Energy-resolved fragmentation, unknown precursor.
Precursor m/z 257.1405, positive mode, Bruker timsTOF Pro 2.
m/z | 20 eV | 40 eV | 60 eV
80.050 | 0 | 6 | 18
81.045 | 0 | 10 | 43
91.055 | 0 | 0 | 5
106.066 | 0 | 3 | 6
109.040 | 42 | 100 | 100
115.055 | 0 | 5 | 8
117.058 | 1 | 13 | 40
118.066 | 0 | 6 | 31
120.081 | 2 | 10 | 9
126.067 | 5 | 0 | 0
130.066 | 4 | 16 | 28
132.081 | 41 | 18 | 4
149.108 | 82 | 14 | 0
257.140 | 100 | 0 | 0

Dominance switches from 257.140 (C14H17N4O+) to 109.040 (C5H5N2O+) across the collision energy range.
Which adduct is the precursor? [M+H]+
Molecular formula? C14H16N4O
Structure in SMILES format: Cc1nc(C(=O)N2CCCC2c2cccnc2)c[nH]1
